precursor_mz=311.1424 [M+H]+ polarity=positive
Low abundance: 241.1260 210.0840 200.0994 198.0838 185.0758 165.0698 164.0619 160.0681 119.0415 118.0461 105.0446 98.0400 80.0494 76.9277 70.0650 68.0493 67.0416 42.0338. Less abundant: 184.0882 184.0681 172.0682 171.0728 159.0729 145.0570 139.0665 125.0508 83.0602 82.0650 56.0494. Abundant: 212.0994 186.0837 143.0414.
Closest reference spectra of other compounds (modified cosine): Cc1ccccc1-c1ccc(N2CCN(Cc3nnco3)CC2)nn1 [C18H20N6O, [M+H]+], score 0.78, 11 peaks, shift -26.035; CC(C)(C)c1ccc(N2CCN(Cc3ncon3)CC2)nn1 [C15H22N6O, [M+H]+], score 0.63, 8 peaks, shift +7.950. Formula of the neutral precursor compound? C13H16F2N6O. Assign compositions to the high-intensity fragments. 212.0994 C10H12F2N3+, 186.0837 C8H10F2N3+, 172.0682 C7H8F2N3+, 145.0570 C6H7F2N2+, 143.0414 C6H5F2N2+, 125.0508 C6H6FN2+, 82.0650 C5H8N+, 56.0494 C3H6N+. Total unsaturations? 8. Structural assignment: Cc1nc(C(F)F)cc(N2CCN(Cc3ncon3)CC2)n1. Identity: 4-(difluoromethyl)-2-methyl-6-{4-[(1,2,4-oxadiazol-3-yl)methyl]piperazin-1-yl}pyrimidine. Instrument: Orbitrap ID-X. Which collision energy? NCE 60%.
